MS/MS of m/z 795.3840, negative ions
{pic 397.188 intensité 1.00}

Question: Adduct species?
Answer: [2M-H]-
Question: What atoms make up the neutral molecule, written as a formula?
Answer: C21H26N4O4
Question: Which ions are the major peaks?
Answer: 397.188 C21H25N4O4-
Question: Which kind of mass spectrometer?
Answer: Bruker timsTOF Pro 2
Question: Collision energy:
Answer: 40 eV
Question: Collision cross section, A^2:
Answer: 269.2
